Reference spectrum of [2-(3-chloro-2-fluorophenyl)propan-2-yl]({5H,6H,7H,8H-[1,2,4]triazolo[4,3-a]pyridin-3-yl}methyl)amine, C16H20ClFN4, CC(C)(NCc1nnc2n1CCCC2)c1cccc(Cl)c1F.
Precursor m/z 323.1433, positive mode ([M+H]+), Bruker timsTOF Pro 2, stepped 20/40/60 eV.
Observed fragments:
124.088 -> 1000 C6H10N3+, 323.144 -> 724 C16H21ClFN4+, 153.114 -> 521 C7H13N4+, 136.088 -> 265 C7H10N3+, 143.007 -> 250, 171.038 -> 108 C9H9ClF+, 82.040 -> 52 C3H4N3+, 83.048 -> 32 C3H5N3+, 96.057 -> 31 C4H6N3+
Ion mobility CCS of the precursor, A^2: 167.0
